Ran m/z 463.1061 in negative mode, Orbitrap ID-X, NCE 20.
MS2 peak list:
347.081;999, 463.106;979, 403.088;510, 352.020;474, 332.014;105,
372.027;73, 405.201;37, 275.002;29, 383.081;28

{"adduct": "[M-H]-", "neutral_mass": "464.1151", "precursor_ion": "C18H17ClF5N6O-", "formula": "C18H18ClF5N6O", "name": "Cevipabulin", "smiles": "CNCCCOc1cc(F)c(-c2c(Cl)nc3ncnn3c2NC(C)C(F)(F)F)c(F)c1"}
